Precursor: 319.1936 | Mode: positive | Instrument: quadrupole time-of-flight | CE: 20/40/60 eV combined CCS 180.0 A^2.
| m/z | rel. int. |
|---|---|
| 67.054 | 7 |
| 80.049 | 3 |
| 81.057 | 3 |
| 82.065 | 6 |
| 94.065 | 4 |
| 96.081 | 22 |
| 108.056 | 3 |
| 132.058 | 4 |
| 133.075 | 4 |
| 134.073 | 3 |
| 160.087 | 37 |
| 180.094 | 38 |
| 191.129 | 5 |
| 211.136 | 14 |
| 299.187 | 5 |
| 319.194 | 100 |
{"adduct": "[M+H]+", "formula": "C17H23FN4O", "fragments": "299.187 C17H23N4O+; 211.136 C10H16FN4+; 191.129 C10H15N4+; 180.094 C9H11FN3+; 160.087 C9H10N3+; 96.081 C6H10N+; 82.065 C5H8N+; 67.054 C5H7+", "smiles": "CN(CC1CC(F)CN1c1ccncn1)C(=O)CC1C=CCC1"}
